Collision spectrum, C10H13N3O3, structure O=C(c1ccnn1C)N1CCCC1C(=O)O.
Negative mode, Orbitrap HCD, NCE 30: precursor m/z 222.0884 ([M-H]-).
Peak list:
high:
96.045; 81.045
mid:
222.089; 178.099; 150.067; 67.030; 54.035
low:
125.035
